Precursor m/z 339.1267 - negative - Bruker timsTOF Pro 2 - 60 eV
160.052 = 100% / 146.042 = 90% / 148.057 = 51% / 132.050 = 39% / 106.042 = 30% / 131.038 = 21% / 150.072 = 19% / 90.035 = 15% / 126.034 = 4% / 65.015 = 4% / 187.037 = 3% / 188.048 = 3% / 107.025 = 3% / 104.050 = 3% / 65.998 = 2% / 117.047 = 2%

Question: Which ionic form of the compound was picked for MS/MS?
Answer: [M-H]-
Question: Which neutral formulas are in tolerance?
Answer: C15H26F2O2S2 (-0.7 ppm), C18H17FN4O2 (+1.2 ppm), C15H18F2N4O3 (-2.1 ppm), C10H21F5N4OS (-4.8 ppm), C14H13FN10 (+9.1 ppm); 59 CHNOPSFCl formulas within 10 ppm
Question: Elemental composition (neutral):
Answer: C18H17FN4O2
Question: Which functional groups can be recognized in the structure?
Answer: amide, benzene ring, pyrazole, pyrimidine, aryl fluoride
Question: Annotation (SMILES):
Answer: Cc1[nH]c2ccnn2c(=O)c1CC(=O)N1CCCc2ccc(F)cc21
